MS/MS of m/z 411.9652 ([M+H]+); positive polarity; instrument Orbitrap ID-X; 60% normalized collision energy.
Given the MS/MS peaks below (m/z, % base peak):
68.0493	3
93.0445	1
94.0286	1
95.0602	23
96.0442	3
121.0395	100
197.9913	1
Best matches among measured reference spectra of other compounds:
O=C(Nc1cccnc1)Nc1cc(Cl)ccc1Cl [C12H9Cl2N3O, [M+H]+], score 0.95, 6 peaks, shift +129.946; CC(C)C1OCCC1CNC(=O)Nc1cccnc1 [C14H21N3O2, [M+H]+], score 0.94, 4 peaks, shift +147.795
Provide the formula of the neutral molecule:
C15H15Br2N3O
Elemental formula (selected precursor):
C15H16Br2N3O+
Ontology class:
Benzene and substituted derivatives
What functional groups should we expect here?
urea, benzene ring, pyridine, aryl bromide
Molecular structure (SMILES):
CC(C)c1cc(Br)c(NC(=O)Nc2cccnc2)c(Br)c1
